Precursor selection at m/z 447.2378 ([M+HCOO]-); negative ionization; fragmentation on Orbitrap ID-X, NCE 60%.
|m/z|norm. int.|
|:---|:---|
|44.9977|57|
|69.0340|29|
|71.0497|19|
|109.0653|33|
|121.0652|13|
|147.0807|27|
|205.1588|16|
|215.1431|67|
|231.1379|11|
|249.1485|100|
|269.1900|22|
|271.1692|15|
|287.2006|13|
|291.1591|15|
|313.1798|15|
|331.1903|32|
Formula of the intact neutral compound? C24H34O5. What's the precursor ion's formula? C25H35O7-. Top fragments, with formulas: 331.1903 C20H27O4-; 269.1900 C19H25O-; 249.1485 C15H21O3-; 215.1431 C15H19O-; 147.0807 C10H11O-; 109.0653 C7H9O-; 69.0340 C4H5O-; 44.9977 CHO2-. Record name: dehydrocholic acid. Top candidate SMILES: CC(CCC(=O)O)C1CCC2C3C(=O)CC4CC(=O)CCC4(C)C3CC(=O)C12C.
